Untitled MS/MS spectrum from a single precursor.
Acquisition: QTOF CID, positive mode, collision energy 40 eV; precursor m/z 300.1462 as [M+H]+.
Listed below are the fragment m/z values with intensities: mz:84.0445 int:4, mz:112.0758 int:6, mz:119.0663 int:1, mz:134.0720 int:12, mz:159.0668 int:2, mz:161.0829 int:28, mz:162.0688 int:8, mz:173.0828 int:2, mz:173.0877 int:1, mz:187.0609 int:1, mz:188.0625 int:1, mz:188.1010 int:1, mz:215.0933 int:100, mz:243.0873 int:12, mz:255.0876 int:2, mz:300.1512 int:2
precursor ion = C15H18N5O2+
fragments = 243.0873 C12H11N4O2+; 215.0933 C11H11N4O+; 161.0829 C8H9N4+
formula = C15H17N5O2
smiles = CCN1CC(C(=O)Nc2ccc(-c3nnc[nH]3)cc2)CC1=O
